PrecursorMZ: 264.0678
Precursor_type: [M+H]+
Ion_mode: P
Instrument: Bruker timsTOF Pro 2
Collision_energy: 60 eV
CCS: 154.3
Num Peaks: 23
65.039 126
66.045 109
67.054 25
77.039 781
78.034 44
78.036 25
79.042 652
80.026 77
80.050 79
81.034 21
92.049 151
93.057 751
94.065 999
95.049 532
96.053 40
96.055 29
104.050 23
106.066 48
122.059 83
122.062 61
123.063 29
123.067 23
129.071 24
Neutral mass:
263.0616
Any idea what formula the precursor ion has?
C13H14NO3S+
What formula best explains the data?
C13H13NO3S
SMILES:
c1c(NS(=O)(=O)c2ccccc2)cccc1OC
